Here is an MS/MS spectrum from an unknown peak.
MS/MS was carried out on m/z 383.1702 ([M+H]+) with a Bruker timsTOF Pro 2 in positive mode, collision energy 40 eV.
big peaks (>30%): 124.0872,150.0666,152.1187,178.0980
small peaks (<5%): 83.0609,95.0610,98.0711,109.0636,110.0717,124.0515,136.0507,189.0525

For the [M+H]+ case the neutral comes to 383.1702 - 1.0073 = 382.1629 Da.
Mass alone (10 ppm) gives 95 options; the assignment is C18H21F3N4O2, error +3.3 ppm, RDBE 9.
Proposed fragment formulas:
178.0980 C9H12N3O+, loss of C9H10F3NO
152.1187 C8H14N3+, loss of C10H8F3NO2
150.0666 C7H8N3O+, loss of C11H14F3NO
124.0872 C6H10N3+, loss of C12H12F3NO2
For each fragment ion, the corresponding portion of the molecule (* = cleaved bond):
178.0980 *C(=O)Nc1cc(C2CCC2)nn1C
152.1187 *Nc1cc(C2CCC2)nn1C
All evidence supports C18H21F3N4O2 with the connectivity COc1ccc(C(NC(=O)Nc2cc(C3CCC3)nn2C)C(F)F)cc1F.
